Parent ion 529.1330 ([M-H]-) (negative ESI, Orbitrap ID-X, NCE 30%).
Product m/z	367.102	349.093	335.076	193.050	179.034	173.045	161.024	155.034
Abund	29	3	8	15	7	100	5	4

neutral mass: 530.1424
formula: C26H26O12
class: Organic oxygen compounds > Organooxygen compounds
smiles: c1c(C=CC(=O)OC2CC(O)(C(=O)O)CC(O)C2OC(=O)C=Cc2ccc(O)c(O)c2)ccc(O)c1OC
name: 4-Caffeoyl-5-feruloylquinic acid
reported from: Coffea canephora
